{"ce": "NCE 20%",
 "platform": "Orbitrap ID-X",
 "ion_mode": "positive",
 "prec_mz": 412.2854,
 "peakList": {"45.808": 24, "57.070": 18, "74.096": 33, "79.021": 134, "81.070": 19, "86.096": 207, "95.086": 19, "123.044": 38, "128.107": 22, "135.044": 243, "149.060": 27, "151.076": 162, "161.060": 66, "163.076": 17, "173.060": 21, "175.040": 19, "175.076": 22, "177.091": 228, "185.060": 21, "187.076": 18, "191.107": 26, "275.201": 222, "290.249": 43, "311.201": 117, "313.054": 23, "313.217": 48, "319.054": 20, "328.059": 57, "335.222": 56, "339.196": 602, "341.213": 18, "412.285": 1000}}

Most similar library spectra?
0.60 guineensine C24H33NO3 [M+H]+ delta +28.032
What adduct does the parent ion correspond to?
[M+H]+
So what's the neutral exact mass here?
411.2773
Chemical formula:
C26H37NO3
Anyone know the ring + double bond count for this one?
9
Which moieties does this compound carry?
amide; benzene ring; long alkyl chain
Any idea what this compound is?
Brachystamide b
In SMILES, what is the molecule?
CC(C)CNC(=O)C=CC=CCCCCCCCCC=Cc1ccc2c(c1)OCO2
Which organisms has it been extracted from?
Piper retrofractum, Piper sarmentosum, Piper mullesua
